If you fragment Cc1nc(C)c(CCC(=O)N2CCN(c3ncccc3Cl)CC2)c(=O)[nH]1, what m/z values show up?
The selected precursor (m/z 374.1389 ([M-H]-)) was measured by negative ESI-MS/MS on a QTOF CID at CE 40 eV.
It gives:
SMALL PEAKS (≤ 5 %): [175.051 [C9H7N2O2-] 123.057 [C6H7N2O-]]
MID-SIZE PEAKS (5–30 %): [196.064 [C9H11ClN3-] 135.056 [C7H7N2O-] 127.007 [C5H4ClN2-]]
BIG PEAKS (> 30 %): [177.068 [C9H9N2O2-] 162.044 149.072 [C8H9N2O-]]
Collision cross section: 190.1
